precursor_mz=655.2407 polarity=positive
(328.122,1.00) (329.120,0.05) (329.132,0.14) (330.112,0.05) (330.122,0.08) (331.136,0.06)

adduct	[2M+H]+
neutral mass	327.1154
formula	C16H17N5OS
instrument	Bruker timsTOF Pro 2
collision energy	20 eV
ccs	239.6
